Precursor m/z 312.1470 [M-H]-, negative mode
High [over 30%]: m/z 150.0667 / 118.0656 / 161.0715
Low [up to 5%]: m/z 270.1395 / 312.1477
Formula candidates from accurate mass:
C16H19N5O2 (+1.3 ppm), C11H25FN3O4P (-7.6 ppm), C13H29ClNO3P (-9.8 ppm); 27 CHNOPSFCl formulas within 10 ppm
Molecular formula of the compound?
C16H19N5O2
Determine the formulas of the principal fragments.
161.0715 C9H9N2O-; 150.0667 C7H8N3O-; 118.0656 C8H8N-
Structure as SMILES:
CC(NC(=O)NCc1ccccn1)c1ccc(NC(N)=O)cc1
Instrument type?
Bruker timsTOF Pro 2
CE:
20/40/60 eV combined
Collision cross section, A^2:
172.2
